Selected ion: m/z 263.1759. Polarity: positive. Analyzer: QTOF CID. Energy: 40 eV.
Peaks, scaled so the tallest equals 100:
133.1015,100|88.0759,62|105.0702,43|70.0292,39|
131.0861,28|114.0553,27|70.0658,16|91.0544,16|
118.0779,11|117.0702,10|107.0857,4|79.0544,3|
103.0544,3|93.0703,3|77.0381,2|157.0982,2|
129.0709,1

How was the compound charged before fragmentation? [M+H]+. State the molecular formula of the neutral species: C15H22N2O2. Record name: N-[2-(2,4-dimethylphenyl)ethyl]morpholine-4-carboxamide. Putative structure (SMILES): Cc1ccc(CCNC(=O)N2CCOCC2)c(C)c1.
